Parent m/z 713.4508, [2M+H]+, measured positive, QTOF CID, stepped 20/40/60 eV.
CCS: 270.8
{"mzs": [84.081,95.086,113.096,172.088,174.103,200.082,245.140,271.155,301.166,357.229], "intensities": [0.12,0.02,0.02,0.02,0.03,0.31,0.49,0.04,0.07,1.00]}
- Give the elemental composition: C20H28N4O2
- Parent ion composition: C40H57N8O4+
- Candidate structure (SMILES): CCN(C(=O)c1cccc(Nc2cnn(C)c2)c1)C1CCOC(C)(C)C1
- Compound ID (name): N-(2,2-dimethyloxan-4-yl)-N-ethyl-3-[(1-methyl-1H-pyrazol-4-yl)amino]benzamide
